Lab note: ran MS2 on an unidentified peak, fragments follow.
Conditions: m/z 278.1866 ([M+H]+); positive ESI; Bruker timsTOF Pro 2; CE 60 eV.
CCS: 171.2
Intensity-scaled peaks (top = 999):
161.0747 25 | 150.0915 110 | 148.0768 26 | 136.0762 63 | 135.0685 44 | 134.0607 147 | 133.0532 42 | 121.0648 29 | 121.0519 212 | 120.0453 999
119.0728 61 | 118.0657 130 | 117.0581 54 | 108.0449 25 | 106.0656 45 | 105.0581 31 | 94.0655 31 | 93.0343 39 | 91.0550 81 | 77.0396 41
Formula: C15H23N3O2
Smiles: COc1ccccc1N1CCN(C(=O)C(C)CN)CC1
